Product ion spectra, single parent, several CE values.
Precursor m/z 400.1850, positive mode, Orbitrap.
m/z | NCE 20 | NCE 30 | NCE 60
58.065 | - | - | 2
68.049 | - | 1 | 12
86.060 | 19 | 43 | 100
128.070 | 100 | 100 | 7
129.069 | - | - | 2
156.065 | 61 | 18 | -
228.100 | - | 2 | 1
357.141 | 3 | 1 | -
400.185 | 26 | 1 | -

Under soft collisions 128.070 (C6H10NO2+) leads; under hard collisions 86.060 (C4H8NO+) leads.
Precursor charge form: [M+H]+. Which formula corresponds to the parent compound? C19H24F3N3O3. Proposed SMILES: CC(=O)N1CC(O)CC1C(=O)NC1CN(CC(F)(F)F)CC1c1ccccc1.
